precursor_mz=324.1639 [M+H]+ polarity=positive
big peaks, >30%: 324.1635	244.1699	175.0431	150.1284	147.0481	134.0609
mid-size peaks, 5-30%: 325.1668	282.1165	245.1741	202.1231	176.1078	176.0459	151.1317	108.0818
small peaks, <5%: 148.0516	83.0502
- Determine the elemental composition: C17H25NO3S
- What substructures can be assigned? amide; sulfone; benzene ring
- Give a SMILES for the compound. Cc1ccccc1N(C(=O)CC1(CS(C)(=O)=O)CC1)C(C)C
- Which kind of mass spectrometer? Bruker timsTOF Pro 2
- Energy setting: 20 eV
- Collision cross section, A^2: 174.3
